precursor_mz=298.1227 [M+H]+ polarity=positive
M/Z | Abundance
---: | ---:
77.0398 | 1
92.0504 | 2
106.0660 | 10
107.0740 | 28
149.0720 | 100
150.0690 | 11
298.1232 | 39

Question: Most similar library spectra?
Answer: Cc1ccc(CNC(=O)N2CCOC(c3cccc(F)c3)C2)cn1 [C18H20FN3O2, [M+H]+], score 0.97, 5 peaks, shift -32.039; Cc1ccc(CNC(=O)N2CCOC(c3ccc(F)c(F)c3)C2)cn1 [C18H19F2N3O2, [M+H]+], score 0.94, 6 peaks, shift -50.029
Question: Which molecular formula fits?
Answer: C13H19N3O3S
Question: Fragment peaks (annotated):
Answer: 149.0720 C8H9N2O+, 107.0740 C7H9N+, 106.0660 C7H8N+
Question: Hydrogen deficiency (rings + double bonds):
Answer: 6
Question: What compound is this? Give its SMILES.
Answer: n1cc(CNC(=O)N(C)C2CCS(=O)(=O)C2)ccc1C
Question: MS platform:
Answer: Bruker timsTOF Pro 2
Question: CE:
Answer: stepped 20/40/60 eV
Question: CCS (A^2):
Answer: 164.1
